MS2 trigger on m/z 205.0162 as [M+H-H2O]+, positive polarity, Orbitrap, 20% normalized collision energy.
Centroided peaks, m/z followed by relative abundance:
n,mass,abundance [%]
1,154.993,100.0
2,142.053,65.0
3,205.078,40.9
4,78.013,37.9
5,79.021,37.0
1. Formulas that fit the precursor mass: C10H7ClN2O2 (-0.5 ppm), C5H4F2N4O4 (-2.6 ppm), C5H8Cl2N6 (+3.3 ppm), C5H10ClF3N2S (-4.7 ppm); 11 CHNOPSFCl formulas within 5 ppm
2. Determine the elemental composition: C10H7ClN2O2
3. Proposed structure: O=C(O)c1ccn(-c2ccccc2Cl)n1
